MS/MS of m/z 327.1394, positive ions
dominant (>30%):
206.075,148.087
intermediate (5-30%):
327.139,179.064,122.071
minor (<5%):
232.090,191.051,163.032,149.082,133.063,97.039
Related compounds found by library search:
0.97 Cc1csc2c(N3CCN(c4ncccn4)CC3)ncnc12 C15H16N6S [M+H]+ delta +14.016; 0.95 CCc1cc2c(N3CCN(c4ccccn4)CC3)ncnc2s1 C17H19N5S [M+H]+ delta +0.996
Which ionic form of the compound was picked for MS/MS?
[M+H]+
Top-ranked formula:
C16H18N6S
Identify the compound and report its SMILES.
c1(N2CCN(c3ncccn3)CC2)nc(CC)nc2sccc12
Instrument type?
Orbitrap ID-X
Collision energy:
45% (normalized)
